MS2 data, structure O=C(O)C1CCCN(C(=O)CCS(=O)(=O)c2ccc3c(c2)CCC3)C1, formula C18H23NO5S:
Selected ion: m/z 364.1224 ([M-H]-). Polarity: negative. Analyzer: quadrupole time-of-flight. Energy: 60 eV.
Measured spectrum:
#ProductMz  intensity  Annotation
63.9635  72  O2S-
117.0709  85  C9H9-
128.0702  9  C6H10NO2-
131.0493  4
133.0654  30
138.0937  6  C8H12NO-
181.0330  100  C9H9O2S-
Ion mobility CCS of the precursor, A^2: 179.8
